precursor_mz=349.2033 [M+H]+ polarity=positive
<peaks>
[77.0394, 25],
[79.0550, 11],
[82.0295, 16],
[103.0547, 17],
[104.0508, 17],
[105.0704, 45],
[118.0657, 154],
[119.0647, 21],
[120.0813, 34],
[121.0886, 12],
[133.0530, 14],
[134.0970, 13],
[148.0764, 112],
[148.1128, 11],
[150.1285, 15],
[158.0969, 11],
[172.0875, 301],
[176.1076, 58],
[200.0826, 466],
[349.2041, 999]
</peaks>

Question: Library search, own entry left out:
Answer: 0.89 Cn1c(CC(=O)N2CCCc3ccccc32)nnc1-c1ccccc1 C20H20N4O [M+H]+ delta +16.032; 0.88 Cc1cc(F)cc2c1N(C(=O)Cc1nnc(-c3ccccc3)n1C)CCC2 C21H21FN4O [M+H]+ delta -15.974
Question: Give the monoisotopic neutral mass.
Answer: 348.1950
Question: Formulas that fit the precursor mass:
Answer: C13H26ClFN8 (+2.1 ppm), C21H24N4O (+2.9 ppm), C10H24N10O4 (-6.2 ppm); 32 CHNOPSFCl formulas within 10 ppm
Question: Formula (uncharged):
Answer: C21H24N4O
Question: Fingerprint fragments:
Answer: 77.0394 = phenyl
Question: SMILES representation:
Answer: CCN(C(=O)Cc1nnc(-c2ccccc2)n1C)c1cc(C)ccc1C
Question: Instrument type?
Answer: Bruker timsTOF Pro 2
Question: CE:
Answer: stepped 20/40/60 eV
Question: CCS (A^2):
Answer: 191.1
